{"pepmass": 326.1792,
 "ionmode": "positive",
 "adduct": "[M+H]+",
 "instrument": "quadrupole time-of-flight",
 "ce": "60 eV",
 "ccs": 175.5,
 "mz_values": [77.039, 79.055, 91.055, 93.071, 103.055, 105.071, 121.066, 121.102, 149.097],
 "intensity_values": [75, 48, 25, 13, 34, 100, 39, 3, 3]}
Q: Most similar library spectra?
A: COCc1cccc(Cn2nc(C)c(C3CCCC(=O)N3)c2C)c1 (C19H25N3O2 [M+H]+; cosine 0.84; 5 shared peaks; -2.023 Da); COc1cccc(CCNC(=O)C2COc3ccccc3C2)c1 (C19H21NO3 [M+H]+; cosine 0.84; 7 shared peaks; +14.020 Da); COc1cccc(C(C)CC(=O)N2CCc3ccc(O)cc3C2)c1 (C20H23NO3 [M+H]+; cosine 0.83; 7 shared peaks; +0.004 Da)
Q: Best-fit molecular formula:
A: C17H27NO3S
Q: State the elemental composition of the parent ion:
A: C17H28NO3S+
Q: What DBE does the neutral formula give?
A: 5
Q: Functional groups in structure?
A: sulfone, secondary amine, benzene ring
Q: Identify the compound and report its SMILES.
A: CCOc1cc(C)ccc1CNC1CCCCC1S(C)(=O)=O
